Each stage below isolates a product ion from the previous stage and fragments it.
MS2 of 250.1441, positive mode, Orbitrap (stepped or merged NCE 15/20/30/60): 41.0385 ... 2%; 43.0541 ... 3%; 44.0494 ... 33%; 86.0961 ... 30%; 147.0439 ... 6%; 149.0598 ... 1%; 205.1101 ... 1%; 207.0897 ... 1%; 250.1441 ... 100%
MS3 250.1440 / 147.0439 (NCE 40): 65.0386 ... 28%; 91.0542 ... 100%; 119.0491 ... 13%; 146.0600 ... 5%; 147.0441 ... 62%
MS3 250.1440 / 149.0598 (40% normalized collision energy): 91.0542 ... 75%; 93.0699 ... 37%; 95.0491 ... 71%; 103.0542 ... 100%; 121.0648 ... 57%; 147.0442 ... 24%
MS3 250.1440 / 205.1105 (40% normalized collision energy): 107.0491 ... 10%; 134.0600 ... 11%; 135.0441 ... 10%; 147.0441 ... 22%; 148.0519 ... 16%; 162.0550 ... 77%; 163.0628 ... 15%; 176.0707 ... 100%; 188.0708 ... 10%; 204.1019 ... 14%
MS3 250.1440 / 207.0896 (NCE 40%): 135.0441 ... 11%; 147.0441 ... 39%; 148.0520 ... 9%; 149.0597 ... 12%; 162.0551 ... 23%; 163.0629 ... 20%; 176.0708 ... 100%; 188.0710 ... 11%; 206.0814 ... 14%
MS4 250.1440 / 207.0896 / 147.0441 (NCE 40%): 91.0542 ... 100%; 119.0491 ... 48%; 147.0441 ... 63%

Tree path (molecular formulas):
C14H20NO3+, minus C5H13NO gives C9H7O2+
C14H20NO3+, minus C5H11NO gives C9H9O2+
C14H20NO3+, minus C2H5O gives C12H15NO2+
C14H20NO3+, minus C3H7 gives C11H13NO3+, minus C2H6NO gives C9H7O2+
Adduct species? [M+H]+
Identify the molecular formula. C14H19NO3
Enter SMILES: CCCN1CCOC2c3cc(O)ccc3OCC21
